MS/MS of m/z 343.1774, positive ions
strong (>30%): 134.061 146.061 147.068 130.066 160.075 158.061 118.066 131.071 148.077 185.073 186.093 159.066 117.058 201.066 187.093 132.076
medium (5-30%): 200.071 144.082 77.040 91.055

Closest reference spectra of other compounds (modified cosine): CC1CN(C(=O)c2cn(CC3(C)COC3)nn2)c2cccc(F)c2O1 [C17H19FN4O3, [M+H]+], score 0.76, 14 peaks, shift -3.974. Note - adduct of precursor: [M+H]+. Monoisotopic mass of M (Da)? 342.1692. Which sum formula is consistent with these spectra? C18H22N4O3. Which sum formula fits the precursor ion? C18H23N4O3+. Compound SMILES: n1nc(C(=O)N2CC(C)Oc3ccc(C)cc32)cn1CC1(C)COC1. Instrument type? Bruker timsTOF Pro 2. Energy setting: 60 eV. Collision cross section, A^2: 179.1.
